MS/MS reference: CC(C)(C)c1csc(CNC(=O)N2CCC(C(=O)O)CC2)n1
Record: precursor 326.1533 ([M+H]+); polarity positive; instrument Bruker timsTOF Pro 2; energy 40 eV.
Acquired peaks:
67.054 3%
84.081 7%
108.081 2%
110.061 7%
112.076 5%
113.042 7%
128.071 5%
130.087 6%
154.069 100%
156.065 9%
197.075 17%
CCS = 179.7
